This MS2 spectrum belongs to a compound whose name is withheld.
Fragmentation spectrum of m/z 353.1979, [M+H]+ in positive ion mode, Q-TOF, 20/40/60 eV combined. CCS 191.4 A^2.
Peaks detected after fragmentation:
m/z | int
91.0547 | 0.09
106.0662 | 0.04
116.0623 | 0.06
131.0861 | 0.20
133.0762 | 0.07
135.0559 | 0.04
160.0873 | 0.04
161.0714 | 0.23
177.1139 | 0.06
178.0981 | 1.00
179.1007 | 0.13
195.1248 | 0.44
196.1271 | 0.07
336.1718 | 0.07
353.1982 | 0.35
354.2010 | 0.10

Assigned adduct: [M+H]+. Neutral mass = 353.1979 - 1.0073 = 352.1906 Da.
Searched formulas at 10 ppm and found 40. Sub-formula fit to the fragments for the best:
C17H25FN4O3 -1.3 ppm, 84%
C20H24N4O2 +2.0 ppm, 87%
C15H25ClN8 +4.4 ppm, 78%
C13H21FN10O +6.4 ppm, 84%
C17H28N4O2S -7.6 ppm, 84%
Equal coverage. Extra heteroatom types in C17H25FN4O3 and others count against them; C20H24N4O2 stands (+2.0 ppm, RDBE 11).
Product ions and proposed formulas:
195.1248 C9H15N4O+, loss of C11H10O
178.0981 C9H12N3O+, loss of C11H13NO
161.0714 C9H9N2O+, loss of C11H16N2O
131.0861 C10H11+, loss of C10H14N4O2
91.0547 C7H7+, loss of C13H18N4O2; benzyl/tropylium
The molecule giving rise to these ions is Cc1ccc(C=CCC(=O)N2CCCCC2c2[nH]ncc2C(N)=O)cc1 (C20H24N4O2).
